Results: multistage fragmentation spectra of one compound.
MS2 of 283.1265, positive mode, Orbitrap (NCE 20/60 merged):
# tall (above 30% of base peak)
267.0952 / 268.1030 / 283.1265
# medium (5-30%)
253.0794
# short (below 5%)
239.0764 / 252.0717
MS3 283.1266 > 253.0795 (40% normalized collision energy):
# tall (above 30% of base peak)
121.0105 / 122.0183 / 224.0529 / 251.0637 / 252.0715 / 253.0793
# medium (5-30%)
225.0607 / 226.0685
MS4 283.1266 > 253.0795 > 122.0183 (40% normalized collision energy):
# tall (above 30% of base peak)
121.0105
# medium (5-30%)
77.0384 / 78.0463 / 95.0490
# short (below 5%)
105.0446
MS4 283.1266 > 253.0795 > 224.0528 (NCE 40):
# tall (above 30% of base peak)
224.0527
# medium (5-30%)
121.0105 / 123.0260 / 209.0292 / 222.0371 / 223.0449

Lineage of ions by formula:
C17H19N2S+ -(C2H6)-> C15H13N2S+ -(CH3N)-> C14H10NS+
adduct	[M]+
formula	C17H19N2S+
smiles	Cc1ccc2c(c1)sc(-c1ccc(N(C)C)cc1)[n+]2C
name	4-(3,6-dimethyl-2,3-dihydro-1,3-benzothiazol-2-ylidene)-N,N-dimethylcyclohexa-2,5-dien-1-iminium
